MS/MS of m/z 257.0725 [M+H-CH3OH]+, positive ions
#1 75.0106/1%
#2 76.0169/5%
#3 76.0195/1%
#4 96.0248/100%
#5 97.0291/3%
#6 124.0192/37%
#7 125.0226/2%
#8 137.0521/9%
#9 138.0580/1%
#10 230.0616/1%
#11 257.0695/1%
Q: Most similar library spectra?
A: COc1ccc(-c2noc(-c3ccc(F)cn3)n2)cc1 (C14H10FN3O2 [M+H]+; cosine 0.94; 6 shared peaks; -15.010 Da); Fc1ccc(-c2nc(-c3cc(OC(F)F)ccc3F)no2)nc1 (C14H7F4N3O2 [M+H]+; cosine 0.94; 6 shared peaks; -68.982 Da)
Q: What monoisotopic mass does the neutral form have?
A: 288.0910
Q: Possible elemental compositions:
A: C15H13FN2O3 (+1.5 ppm), C12H18Cl2N4 (+2.0 ppm), C11H17F4O2P (+4.2 ppm); 48 CHNOPSFCl formulas within 10 ppm
Q: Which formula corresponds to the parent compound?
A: C15H13FN2O3
Q: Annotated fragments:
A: 137.0521 C7H6FN2+, 124.0192 C6H3FNO+, 96.0248 C5H3FN+
Q: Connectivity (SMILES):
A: COC(=O)c1ccccc1N(C)C(=O)c1cncc(F)c1
Q: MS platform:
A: Bruker timsTOF Pro 2
Q: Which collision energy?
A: 40 eV
Q: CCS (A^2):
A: 151.2
